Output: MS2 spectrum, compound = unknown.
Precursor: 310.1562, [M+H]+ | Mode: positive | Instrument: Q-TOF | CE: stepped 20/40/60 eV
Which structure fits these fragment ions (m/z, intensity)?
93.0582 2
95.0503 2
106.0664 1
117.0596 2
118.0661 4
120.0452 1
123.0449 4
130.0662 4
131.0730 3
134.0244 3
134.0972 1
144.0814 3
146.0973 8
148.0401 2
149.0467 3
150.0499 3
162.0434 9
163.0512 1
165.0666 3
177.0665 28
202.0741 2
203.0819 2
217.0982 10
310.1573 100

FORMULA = C18H19N3O2
SMILES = COc1ccc2oc(N3CCC(Cc4ccncc4)C3)nc2c1
